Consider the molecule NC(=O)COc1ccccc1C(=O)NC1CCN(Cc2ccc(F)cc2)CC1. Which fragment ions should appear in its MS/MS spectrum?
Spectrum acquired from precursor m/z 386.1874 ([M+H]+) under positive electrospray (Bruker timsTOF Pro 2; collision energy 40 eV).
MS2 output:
109.0451 91 <C7H6F+>;
121.0288 100 <C7H5O2+>;
150.0554 18 <C8H8NO2+>;
178.0502 9 <C9H8NO3+>;
192.1189 30 <C12H15FN+>
CCS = 191.5
